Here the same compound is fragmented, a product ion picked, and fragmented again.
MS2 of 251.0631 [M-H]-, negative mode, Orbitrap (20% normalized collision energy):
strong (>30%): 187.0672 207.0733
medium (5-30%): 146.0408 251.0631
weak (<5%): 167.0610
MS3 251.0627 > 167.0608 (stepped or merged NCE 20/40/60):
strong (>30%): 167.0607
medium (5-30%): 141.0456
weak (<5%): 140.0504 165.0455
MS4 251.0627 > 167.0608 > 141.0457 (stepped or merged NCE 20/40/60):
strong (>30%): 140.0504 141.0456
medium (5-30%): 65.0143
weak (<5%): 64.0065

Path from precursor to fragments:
C12H9F2N2O2- -(CH2F2O2)-> C11H7N2- -(C2H2)-> C9H5N2-
FORMULA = C12H10F2N2O2
SMILES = Cc1nn(-c2ccccc2)c(C(F)F)c1C(=O)O
